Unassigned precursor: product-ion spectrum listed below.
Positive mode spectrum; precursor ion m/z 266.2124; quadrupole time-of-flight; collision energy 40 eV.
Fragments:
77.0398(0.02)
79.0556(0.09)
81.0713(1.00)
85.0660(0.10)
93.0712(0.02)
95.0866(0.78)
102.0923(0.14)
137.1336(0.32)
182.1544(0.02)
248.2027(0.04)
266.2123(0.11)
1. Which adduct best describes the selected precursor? [M+H]+
2. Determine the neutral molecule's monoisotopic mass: 265.2042
3. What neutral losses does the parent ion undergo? H2O (water) to 248.2027
4. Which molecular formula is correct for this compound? C16H27NO2
5. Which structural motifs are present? amide
6. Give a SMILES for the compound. O=C(NC1CCCOC1)C1CCC2CCCCC2C1
